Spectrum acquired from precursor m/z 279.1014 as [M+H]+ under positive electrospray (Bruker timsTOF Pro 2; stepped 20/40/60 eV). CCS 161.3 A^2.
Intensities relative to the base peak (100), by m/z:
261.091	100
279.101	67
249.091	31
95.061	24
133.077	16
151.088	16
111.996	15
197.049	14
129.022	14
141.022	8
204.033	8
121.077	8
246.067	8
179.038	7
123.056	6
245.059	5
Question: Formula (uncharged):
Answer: C13H15ClN4O
Question: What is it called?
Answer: 3-chloro-N-[(2R,3S)-2-(1-methyl-1H-pyrazol-4-yl)oxolan-3-yl]pyridin-2-amine
Question: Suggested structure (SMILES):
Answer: Cn1cc(C2OCCC2Nc2ncccc2Cl)cn1
